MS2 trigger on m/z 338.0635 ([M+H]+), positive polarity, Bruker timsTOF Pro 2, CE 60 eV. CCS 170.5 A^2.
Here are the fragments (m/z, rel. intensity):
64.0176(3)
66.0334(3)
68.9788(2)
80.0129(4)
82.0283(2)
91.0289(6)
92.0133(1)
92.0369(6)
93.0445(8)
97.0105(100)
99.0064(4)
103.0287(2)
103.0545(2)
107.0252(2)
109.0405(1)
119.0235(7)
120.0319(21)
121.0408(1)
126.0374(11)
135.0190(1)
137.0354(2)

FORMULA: C14H15N3O3S2
SMILES: CCc1noc2ncc(S(=O)(=O)N(C)Cc3ccsc3)cc12
